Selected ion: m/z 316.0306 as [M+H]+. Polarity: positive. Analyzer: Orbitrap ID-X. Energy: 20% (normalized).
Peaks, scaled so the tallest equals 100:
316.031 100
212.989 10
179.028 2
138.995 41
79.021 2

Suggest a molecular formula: C15H10ClN3OS
Identify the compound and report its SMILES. O=C(Nc1nc(-c2ccccc2)ns1)c1ccccc1Cl
